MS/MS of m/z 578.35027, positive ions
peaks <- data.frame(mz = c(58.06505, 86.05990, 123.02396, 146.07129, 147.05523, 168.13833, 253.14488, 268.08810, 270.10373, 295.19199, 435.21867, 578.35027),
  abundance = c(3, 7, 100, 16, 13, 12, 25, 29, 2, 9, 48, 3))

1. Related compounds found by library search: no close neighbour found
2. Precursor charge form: [M+H]+
3. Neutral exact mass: 577.3428
4. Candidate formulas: C33H44FN5O3 (+0.3 ppm), C28H53ClFN5S2 (+2.6 ppm), C33H53ClNO3P (-3.8 ppm); 102 CHNOPSFCl formulas within 5 ppm
5. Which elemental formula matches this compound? C33H44FN5O3
6. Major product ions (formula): 435.21867 C25H28FN4O2+, 295.19199 C18H23N4+, 268.08810 C15H11FN3O+, 168.13833 C10H18NO+, 123.02396 C7H4FO+
7. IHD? 14
8. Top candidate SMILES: CC(C)NC(=O)C1CCC(n2c(NC(=O)c3ccc(F)cc3)nc3ccc(CN4CCC(C(C)(C)O)CC4)cc32)CC1
9. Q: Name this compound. Belizatinib
10. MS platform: Orbitrap ID-X
11. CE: NCE 20/30/60 merged
